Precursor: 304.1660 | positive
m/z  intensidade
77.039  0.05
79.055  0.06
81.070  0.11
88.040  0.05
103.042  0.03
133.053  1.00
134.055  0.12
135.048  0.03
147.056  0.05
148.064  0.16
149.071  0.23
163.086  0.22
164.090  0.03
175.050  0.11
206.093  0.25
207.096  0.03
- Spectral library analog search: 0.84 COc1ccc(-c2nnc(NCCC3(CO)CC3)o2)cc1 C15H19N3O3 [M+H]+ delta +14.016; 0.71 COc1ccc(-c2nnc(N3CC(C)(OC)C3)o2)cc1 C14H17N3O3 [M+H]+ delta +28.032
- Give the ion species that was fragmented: [M+H]+
- Formulas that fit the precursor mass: C8H23ClFN7O2 (+0.5 ppm), C16H21N3O3 (+1.4 ppm), C11H22ClN7O (+4.2 ppm); 20 CHNOPSFCl formulas within 10 ppm
- From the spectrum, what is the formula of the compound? C16H21N3O3
- Assign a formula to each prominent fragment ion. 206.093 C10H12N3O2+; 175.050 C9H7N2O2+; 163.086 C9H11N2O+; 149.071 C8H9N2O+; 148.064 C8H8N2O+; 81.070 C6H9+; 79.055 C6H7+; 77.039 C6H5+
- Which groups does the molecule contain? alcohol; methoxy; benzene ring
- Give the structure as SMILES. COc1ccc(-c2nnc(N(C)C3CCCCC3O)o2)cc1
- Instrument: Bruker timsTOF Pro 2
- Energy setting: 40 eV
- Collision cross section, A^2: 173.8
